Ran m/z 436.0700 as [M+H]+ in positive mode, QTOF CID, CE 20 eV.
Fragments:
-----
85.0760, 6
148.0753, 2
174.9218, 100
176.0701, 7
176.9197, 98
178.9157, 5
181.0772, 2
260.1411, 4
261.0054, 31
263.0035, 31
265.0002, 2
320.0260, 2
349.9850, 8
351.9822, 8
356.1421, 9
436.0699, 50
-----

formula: C19H22BrN3O2S
smiles: O=C(Cc1ccccc1)NCC(=O)N1CCN(Cc2ccc(Br)s2)CC1
